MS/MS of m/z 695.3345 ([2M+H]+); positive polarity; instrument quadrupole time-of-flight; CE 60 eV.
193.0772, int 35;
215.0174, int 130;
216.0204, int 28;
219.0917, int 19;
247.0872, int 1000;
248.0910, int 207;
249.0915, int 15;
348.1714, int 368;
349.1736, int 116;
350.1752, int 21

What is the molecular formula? C21H21N3O2
Any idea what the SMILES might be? CC1COCCN1C(=O)c1cccc(-n2nccc2-c2ccccc2)c1
